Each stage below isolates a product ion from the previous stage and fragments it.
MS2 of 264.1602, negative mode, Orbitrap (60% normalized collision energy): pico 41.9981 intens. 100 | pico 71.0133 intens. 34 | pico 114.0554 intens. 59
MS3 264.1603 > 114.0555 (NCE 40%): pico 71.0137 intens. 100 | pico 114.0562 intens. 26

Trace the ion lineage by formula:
C15H22NO3- -(C10H14O)-> C5H8NO2-
{"adduct": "[M-H]-", "formula": "C15H23NO3", "smiles": "CC(C)=CC1C(C(=O)NC2CC(C(=O)O)C2)C1(C)C"}
